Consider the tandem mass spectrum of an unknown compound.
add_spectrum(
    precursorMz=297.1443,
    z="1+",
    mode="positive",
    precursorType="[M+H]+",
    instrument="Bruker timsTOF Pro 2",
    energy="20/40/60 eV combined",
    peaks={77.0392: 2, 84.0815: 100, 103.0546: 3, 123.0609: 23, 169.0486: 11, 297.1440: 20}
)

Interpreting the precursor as [M+H]+ gives M = 297.1443 - 1.0073, i.e. 296.1370 Da.
formula_candidates=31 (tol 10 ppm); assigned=C15H21FN2OS; error=+3.9 ppm; rdbe=6
Fragment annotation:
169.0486 C9H10FS+, loss of C6H12N2O
123.0609 C8H8F+, loss of C7H14N2OS
103.0546 C8H7+, loss of C7H15FN2OS
84.0815 C5H10N+, loss of C10H12FNOS; tetrahydropyridinium (piperidine type)
Annotated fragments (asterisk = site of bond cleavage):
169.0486 *Cc1ccc(F)cc1CSC
123.0609 *Cc1ccc(F)cc1C*
84.0815 *C1CCCCN1
Identified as C1CCC(C(=O)NCc2ccc(F)cc2CSC)NC1 (molecular formula C15H21FN2OS).
Isomers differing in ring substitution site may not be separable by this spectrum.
